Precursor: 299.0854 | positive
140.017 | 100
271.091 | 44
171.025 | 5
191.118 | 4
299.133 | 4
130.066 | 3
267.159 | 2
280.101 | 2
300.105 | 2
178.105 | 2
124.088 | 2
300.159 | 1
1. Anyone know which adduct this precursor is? [M+H-NH3]+
2. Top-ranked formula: C16H17N3O2S
3. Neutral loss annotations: CO (carbon monoxide) to 271.091
4. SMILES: Cc1nc(C(=O)N2Cc3ccccc3CC2C(N)=O)c(C)s1
5. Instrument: Bruker timsTOF Pro 2
6. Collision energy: 20 eV
7. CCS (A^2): 170.5
